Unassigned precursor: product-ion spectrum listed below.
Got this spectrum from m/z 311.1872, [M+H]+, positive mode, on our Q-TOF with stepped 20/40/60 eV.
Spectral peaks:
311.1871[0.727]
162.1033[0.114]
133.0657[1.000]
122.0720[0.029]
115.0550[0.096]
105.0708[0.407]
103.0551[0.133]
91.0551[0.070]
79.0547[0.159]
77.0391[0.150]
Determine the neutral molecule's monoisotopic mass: 310.1794
What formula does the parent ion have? C18H23N4O+
What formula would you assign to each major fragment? 133.0657 C9H9O+; 105.0708 C8H9+; 103.0551 C8H7+; 79.0547 C6H7+; 77.0391 C6H5+
Fragment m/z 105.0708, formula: C8H9+
m/z 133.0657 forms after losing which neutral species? C9H14N4
Signature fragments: 91.0551 = benzyl/tropylium; 77.0391 = phenyl
MolecularFormula: C18H22N4O
rdbe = 10
Please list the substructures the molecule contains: amide; benzene ring
Predicted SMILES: n1nc(CNC(=O)c2ccccc2CC)n(C2CC2)c1C1CC1
